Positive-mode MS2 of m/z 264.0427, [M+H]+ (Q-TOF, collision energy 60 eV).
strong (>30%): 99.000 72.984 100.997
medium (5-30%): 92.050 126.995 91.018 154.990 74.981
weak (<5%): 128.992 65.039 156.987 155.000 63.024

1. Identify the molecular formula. C13H10ClNO3
2. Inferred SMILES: O=C(OCc1ccccn1)c1ccc(O)c(Cl)c1
